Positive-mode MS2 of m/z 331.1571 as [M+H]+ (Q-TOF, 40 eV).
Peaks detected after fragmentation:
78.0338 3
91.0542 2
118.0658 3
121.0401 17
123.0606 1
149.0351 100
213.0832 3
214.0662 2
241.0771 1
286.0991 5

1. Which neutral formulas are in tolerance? C17H19FN4O2 (+1.9 ppm), C9H24ClFN8S (-5.7 ppm), C20H26S2 (+6.8 ppm); 50 CHNOPSFCl formulas within 10 ppm
2. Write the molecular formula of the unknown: C17H19FN4O2
3. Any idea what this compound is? N5-({4-[(dimethylamino)methyl]-3-fluorophenyl}methyl)pyridine-2,5-dicarboxamide
4. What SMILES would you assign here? CN(C)Cc1ccc(CNC(=O)c2ccc(C(N)=O)nc2)cc1F
